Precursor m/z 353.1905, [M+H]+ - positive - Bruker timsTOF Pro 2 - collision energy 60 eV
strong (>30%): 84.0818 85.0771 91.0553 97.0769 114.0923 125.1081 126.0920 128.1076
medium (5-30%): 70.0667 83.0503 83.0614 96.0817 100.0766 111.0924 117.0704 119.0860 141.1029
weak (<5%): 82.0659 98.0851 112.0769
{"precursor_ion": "C18H29N2O3S+", "formula": "C18H28N2O3S", "rdbe": "6", "groups": "tertiary amine; sulfonamide; benzene ring; piperazine", "smiles": "CC(C)c1ccc(S(=O)(=O)N2CCN(C3CCOCC3)CC2)cc1"}
